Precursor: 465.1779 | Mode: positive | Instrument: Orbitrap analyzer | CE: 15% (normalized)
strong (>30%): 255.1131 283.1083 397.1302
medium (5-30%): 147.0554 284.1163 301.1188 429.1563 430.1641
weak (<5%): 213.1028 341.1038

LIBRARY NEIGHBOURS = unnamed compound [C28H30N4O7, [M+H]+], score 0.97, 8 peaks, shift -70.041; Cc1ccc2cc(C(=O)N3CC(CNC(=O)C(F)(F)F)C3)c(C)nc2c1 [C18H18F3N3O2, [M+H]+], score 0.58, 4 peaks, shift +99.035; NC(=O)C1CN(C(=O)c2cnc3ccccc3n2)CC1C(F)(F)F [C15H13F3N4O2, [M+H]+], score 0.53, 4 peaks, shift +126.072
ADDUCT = [M+H]+
FORMULA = C24H24N4O6
SMILES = C(=O)(OC)C(CC1(O)c2ccccc2N2C(=O)C(C)(C)N(O)C21)n1cnc2ccccc2c1=O
NAME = Tryptoquivaline R
